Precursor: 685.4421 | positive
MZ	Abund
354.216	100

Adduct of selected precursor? [2M+Na]+. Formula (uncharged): C19H29N3O2. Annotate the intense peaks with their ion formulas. 354.216 C19H29N3NaO2+. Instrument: Bruker timsTOF Pro 2. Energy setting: 40 eV. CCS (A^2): 273.1.
